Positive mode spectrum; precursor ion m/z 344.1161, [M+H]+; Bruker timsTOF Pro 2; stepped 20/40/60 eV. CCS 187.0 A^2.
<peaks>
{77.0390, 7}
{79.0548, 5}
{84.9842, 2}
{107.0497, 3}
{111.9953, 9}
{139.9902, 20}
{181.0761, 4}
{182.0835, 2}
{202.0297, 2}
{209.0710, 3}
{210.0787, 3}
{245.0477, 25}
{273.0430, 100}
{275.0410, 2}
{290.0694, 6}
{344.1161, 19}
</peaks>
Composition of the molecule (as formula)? C18H18ClN3O2. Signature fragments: 77.0390 = phenyl. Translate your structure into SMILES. Cc1ccc(C(=O)NCC2CC2)cc1NC(=O)c1ccncc1Cl.
